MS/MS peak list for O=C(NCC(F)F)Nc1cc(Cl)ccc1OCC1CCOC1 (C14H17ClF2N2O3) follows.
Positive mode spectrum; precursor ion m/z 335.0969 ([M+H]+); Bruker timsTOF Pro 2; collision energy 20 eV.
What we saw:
m/z	rel. int.	label
67.0552	2	C5H7+
82.0469	37	C2H6F2N+
85.0654	24	C5H9O+
144.0220	5
156.0219	7
157.0890	2
168.0215	5	C8H7ClNO+
170.0010	34
174.0925	2
175.0996	3
192.0578	5	C11H11ClN+
193.0414	2	C11H10ClO+
210.0688	40
228.0795	100
251.0402	5	C9H10ClF2N2O2+
254.0582	3	C12H13ClNO3+
335.0970	4	C14H18ClF2N2O3+
CCS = 167.7
